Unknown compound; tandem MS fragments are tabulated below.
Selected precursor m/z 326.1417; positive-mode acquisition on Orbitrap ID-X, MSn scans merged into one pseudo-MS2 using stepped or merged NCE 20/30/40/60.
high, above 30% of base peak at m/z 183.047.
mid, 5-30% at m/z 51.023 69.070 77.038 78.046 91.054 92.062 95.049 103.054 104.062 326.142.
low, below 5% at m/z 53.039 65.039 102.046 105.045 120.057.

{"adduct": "[M+H]+", "neutral_mass": "325.1348", "precursor_ion": "C16H24NO4S+", "fragments": "183.047 C9H11O2S+, 104.062 C8H8+, 95.049 C6H7O+", "diagnostic_ions": "91.054 = benzyl/tropylium; 77.038 = phenyl", "formula": "C16H23NO4S", "rdbe": "6", "groups": "amide; sulfone; benzene ring", "smiles": "Cc1ccc(CNC(=O)C2(C(C)C)COC2)cc1S(C)(=O)=O"}
